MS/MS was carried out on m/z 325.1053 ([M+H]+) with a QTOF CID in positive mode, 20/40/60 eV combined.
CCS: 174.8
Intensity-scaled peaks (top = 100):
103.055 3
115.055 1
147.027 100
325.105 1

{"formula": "C15H20N2O2S2", "fragments": "147.027 C9H7S+", "rdbe": "7", "smiles": "CCS(=O)(=O)N1CCN(Cc2cc3ccccc3s2)CC1"}
